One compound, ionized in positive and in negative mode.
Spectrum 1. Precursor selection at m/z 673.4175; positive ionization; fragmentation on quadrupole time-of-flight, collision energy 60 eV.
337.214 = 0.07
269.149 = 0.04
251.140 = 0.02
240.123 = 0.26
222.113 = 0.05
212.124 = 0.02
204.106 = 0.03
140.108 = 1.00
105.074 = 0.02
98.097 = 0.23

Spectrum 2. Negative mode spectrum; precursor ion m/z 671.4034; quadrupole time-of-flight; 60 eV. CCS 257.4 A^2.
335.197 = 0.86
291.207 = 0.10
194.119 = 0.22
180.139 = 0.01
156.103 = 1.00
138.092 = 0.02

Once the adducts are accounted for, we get 336.2051 from 673.4175 as [2M+H]+, 336.2053 from 671.4034 as [2M-H]-.
Formula: C18H28N2O4
Fragments: from the [2M+H]+ precursor, 337.214 C18H29N2O4+; 240.123 C12H18NO4+; 222.113 C12H16NO3+; 140.108 C8H14NO+; 98.097 C6H12N+
Smiles: O=C(O)CCC1CCCCN1C(=O)C1CC(=O)N(C2CCCC2)C1
Name: 3-[1-(1-cyclopentyl-5-oxopyrrolidine-3-carbonyl)piperidin-2-yl]propanoic acid
